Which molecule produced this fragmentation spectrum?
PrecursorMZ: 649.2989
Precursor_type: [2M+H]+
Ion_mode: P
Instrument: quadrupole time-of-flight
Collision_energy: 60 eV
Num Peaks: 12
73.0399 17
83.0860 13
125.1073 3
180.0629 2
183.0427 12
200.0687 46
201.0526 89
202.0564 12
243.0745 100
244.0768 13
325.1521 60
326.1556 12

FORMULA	C17H19F3N2O
SMILES	O=C(NCC#Cc1cccc(C(F)(F)F)c1)NC1CCCCC1
